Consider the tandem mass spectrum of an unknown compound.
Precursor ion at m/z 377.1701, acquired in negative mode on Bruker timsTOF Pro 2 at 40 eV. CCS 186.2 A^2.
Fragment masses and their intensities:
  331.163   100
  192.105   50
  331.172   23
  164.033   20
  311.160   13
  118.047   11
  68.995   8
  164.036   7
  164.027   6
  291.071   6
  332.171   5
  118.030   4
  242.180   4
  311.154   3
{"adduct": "[M+HCOO]-", "formula": "C16H23F3N2O2", "smiles": "C1CC1C(NC(=O)NC12CC3CC(CC(O)(C3)C1)C2)C(F)(F)F"}
